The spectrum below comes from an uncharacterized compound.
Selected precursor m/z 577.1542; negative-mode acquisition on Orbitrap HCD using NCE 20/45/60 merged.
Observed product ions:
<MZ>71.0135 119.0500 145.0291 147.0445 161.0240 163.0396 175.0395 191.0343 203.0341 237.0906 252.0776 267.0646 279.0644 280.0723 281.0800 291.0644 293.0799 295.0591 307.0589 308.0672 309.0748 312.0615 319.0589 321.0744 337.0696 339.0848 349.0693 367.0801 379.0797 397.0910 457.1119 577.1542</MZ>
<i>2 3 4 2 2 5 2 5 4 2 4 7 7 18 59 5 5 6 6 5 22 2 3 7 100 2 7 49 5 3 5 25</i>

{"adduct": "[M-H]-", "formula": "C27H30O14", "smiles": "OC1C(O)C(CO)OC(c2c(O)c(C3OC(CO)C(O)C(O)C3O)c3oc(-c4ccccc4)cc(=O)c3c2O)C1O", "name": "chrisin-6,8-C-glycoside"}
